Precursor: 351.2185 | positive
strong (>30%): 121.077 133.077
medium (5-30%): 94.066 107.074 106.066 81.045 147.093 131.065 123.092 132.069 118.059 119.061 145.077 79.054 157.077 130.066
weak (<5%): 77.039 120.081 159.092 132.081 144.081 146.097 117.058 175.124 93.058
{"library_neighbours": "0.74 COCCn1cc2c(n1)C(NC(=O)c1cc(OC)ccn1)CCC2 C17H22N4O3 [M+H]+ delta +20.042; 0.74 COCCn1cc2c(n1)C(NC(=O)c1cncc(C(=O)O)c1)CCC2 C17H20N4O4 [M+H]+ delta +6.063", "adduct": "[M+H]+", "formula": "C21H26N4O", "fragments": "133.077 C8H9N2+; 121.077 C7H9N2+; 94.066 C6H8N+", "smiles": "Cc1cc(CNC(=O)C2C3CCC2(c2ccnn2C2CCC2)C3)ccn1", "instrument": "Bruker timsTOF Pro 2", "collision_energy": "60 eV", "ccs": "190.5"}
